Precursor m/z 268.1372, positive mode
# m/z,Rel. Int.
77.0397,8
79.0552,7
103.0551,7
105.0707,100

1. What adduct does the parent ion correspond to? [M+H]+
2. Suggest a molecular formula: C14H21NO2S
3. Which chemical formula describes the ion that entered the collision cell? C14H22NO2S+
4. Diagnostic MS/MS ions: 77.0397 = phenyl
5. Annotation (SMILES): CCN(Cc1ccccc1C)C1CCS(=O)(=O)C1
6. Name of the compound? 3-{ethyl[(2-methylphenyl)methyl]amino}-1lambda6-thiolane-1,1-dione
7. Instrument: Bruker timsTOF Pro 2
8. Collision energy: 40 eV
9. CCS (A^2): 158.3
